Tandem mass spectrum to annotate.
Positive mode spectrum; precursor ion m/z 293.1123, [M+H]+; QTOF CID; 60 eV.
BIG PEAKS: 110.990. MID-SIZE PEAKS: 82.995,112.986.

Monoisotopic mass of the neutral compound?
292.1046
Precursor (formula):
C15H18FN2OS+
Fragmentation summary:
110.990 C5H3OS+; 82.995 C4H3S+
Any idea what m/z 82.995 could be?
C4H3S+
If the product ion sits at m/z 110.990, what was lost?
C10H15FN2
Based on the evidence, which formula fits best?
C15H17FN2OS
Rings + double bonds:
8
Which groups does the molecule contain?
amide; tertiary amine; benzene ring; thiophene; aryl fluoride
Best-matching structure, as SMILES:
CN(C)C(CNC(=O)c1ccsc1)c1cccc(F)c1
